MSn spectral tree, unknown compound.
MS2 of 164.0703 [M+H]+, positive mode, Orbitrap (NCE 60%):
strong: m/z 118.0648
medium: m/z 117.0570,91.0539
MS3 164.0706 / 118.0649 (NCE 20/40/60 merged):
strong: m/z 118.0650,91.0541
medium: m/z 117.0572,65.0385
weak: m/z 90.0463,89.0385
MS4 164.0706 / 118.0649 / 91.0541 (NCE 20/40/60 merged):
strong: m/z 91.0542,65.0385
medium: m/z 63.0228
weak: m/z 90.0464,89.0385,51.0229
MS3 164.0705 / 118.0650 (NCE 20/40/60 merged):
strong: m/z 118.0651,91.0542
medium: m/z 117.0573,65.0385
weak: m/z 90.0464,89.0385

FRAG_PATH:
C9H10NO2+, minus CH2O2 gives C8H8N+, minus CHN gives C7H7+
Formula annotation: C9H9NO2. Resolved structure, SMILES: O=C(O)C1Cc2ccncc2C1.
